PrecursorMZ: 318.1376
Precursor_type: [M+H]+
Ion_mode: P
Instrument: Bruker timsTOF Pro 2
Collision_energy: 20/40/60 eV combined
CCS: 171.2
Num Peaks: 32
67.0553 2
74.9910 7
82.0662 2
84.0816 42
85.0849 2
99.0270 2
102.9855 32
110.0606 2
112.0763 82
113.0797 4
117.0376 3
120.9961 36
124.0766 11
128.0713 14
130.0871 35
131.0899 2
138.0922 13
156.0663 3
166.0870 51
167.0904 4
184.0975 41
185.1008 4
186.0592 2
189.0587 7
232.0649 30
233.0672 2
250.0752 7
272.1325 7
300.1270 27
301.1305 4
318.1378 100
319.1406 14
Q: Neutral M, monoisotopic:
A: 317.1297
Q: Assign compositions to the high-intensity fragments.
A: 166.0870 C9H12NO2+; 112.0763 C6H10NO+; 84.0816 C5H10N+
Q: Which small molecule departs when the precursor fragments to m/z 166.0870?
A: C5H12O3S
Q: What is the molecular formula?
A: C14H23NO5S
Q: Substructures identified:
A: carboxylic acid; amide; piperidine
Q: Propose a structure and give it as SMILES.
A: O=C(O)C1CCCN(C(=O)CCS(=O)(=O)C2CCCC2)C1
